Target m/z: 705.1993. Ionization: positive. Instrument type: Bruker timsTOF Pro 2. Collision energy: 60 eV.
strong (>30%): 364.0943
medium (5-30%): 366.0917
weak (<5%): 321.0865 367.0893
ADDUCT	[2M+Na]+
FORMULA	C14H19N3O5S
